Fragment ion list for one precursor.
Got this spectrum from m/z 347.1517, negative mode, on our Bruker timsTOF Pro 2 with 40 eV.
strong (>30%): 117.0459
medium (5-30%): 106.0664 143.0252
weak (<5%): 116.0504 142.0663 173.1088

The [M-H]- assignment implies a neutral mass of 347.1517 + 1.0073 = 348.1590 Da.
Filtering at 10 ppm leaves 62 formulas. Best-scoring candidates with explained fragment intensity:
C20H20N4O2 +1.0 ppm, 100%
C17H21FN4O3 -2.3 ppm, 100%
C18H25N2O3P -3.7 ppm, 100%
C19H25ClN2O2 -4.2 ppm, 100%
C13H17FN10O +5.4 ppm, 100%
Rather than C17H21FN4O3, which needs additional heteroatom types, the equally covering C20H20N4O2 is selected (+1.0 ppm, RDBE 13).
Assign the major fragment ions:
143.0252 C8H3N2O-, loss of C12H16N2O
117.0459 C7H5N2-, loss of C13H14N2O2
106.0664 C7H8N-, loss of C13H11N3O2
Candidate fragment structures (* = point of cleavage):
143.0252 *C(=O)Nc1ccc(C#N)cc1
117.0459 *Nc1ccc(C#N)cc1
106.0664 *c1ccccc1N(*)C
Output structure CC1CN(C)c2ccccc2CN1C(=O)C(=O)Nc1ccc(C#N)cc1, formula C20H20N4O2.
